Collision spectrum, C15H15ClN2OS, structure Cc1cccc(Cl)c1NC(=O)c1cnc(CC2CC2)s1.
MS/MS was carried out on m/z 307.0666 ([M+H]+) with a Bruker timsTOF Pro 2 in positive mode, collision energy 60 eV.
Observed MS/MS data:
96.9986|13% / 98.0066|100% / 99.0143|95% / 106.0656|16% / 124.0222|19% / 125.0287|17% / 140.0282|16% / 162.0116|12%
CCS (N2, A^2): 170.1
